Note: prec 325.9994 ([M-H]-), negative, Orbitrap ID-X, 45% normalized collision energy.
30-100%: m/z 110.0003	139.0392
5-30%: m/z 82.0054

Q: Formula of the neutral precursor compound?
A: C14H11Cl2NO4
Q: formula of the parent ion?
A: C14H10Cl2NO4-
Q: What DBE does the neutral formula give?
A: 9
Q: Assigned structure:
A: CCOc1coc(C(=O)Nc2ccc(Cl)c(Cl)c2)cc1=O
